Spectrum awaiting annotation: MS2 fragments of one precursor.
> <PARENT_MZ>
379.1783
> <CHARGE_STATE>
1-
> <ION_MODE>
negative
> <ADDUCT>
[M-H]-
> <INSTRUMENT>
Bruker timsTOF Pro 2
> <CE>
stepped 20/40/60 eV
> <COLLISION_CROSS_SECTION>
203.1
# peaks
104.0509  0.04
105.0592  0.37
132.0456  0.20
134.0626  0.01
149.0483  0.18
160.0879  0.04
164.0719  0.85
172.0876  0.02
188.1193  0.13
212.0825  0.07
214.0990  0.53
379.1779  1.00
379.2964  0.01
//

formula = C21H24N4O3
name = methyl 2-methyl-3-(3-{2,5,7-trimethylpyrazolo[1,5-a]pyrimidin-6-yl}propanamido)benzoate
smiles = n1c(C)c(CCC(=O)Nc2cccc(C(=O)OC)c2C)c(C)n2nc(C)cc12
